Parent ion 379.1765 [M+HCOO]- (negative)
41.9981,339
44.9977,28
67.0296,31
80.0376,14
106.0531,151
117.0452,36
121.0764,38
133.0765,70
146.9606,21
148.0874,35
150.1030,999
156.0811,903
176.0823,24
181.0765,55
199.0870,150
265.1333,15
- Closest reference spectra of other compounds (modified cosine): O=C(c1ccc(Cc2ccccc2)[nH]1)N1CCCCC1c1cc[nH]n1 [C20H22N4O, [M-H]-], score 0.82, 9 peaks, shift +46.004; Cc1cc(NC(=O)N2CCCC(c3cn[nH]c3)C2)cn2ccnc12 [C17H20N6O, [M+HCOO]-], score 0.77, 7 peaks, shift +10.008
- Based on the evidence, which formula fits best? C20H22N4O
- Peak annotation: 156.0811 C11H10N-, 150.1030 C8H12N3-, 41.9981 CNO-
- Peaks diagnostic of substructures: 41.9981 = cyanate
- Predicted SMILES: O=C(c1ccc(Cc2ccccc2)[nH]1)N1CCCCC1c1ncc[nH]1
- Instrument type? Orbitrap ID-X
- CE: 60% (normalized)
